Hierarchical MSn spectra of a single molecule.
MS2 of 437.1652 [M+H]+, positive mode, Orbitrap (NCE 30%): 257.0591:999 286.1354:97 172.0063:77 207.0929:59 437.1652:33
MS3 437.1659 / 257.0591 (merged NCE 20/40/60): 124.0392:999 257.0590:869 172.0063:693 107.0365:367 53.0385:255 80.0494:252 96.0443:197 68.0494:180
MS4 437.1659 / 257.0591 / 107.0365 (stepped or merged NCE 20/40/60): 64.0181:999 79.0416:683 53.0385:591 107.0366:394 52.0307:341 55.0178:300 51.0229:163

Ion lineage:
C20H26FN4O4S+, minus C10H13FN2 gives C10H13N2O4S+, minus C4H8NO3S gives C6H5NO+
formula	C20H25FN4O4S
smiles	C1CN(C(=O)c2cc(S(=O)(=O)N3CCOCC3)cn2C)CCN1c1ccc(F)cc1
name	4-({5-[4-(4-FLUOROPHENYL)PIPERAZINE-1-CARBONYL]-1-METHYL-1H-PYRROL-3-YL}SULFONYL)MORPHOLINE
